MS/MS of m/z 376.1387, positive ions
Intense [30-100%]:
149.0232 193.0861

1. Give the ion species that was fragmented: [M+NH4]+
2. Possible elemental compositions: C19H18O7 (-1.1 ppm), C20H19FO3S (+2.7 ppm), C12H20F6O3S (+3.2 ppm); 57 CHNOPSFCl formulas within 5 ppm
3. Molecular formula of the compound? C19H18O7
4. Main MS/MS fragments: 193.0861 C11H13O3+, 149.0232 C8H5O3+
5. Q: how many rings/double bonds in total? 11
6. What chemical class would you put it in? Organic oxygen compounds > Organooxygen compounds > Carbonyl compounds
7. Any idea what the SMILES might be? CC(=O)c1cc(C(O)C(C)O)ccc1OC(=O)c1ccc2c(c1)OCO2
8. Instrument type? Orbitrap ID-X
9. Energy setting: NCE 20%
